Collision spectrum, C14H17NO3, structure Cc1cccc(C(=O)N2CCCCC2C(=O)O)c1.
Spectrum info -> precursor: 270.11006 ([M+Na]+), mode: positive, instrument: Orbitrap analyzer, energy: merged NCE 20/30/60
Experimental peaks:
{84.08035, 16} / {106.06230, 63} / {159.04126, 66} / {175.03635, 10} / {270.10984, 100}
